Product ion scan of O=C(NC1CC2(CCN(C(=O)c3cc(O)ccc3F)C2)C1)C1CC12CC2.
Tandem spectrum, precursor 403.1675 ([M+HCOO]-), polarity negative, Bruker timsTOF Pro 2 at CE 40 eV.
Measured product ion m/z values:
intense, >30% at m/z 289.100 357.163.
moderate, 5-30% at m/z 111.026 136.077 220.079.
faint, <5% at m/z 93.035 200.071 246.094.
